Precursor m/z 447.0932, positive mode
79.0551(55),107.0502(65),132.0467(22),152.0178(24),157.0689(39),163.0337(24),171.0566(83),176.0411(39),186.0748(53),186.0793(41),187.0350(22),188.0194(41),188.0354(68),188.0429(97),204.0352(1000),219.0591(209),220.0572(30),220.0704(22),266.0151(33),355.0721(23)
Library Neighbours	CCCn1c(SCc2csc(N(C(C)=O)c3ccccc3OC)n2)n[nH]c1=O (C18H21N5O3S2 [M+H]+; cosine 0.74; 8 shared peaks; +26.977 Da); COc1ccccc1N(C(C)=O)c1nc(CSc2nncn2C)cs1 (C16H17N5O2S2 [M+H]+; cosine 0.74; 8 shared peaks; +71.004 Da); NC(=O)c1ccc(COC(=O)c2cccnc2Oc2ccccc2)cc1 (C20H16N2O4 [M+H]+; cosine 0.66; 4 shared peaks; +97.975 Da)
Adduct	[M+Na]+
Neutral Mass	424.1028
Formula	C21H20N4O2S2
Precursor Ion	C21H20N4NaO2S2+
Smiles	COc1ccccc1N(C(C)=O)c1nc(CSc2nc(C)cc(C)c2C#N)cs1
Instrument	Bruker timsTOF Pro 2
Collision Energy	60 eV
Ccs	200.3
